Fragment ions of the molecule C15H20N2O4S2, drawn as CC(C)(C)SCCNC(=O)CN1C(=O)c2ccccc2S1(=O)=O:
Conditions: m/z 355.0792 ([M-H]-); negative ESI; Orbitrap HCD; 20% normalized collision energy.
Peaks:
masses = np.array([141.0004, 181.9904, 196.0056, 291.1152])
heights = np.array([1.00, 0.09, 0.07, 0.14])
annotation = ["C6H5O2S-", "C7H4NO3S-", "", "C15H19N2O2S-"]
